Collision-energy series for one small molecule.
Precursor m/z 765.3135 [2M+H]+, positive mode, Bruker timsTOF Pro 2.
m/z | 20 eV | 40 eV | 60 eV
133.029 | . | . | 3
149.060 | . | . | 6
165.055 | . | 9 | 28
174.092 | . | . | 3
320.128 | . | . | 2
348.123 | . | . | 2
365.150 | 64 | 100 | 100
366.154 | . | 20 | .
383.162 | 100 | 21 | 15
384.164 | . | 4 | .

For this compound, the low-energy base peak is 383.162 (C21H23N2O5+) and the high-energy base peak is 365.150 (C21H21N2O4+).
1. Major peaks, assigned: 383.162 C21H23N2O5+, 365.150 C21H21N2O4+, 165.055 C9H9O3+
2. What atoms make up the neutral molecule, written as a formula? C21H22N2O5
3. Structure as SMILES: COc1ccc(CNC(=O)C2CCN(c3ccc(C)cc3)C2=O)cc1C(=O)O
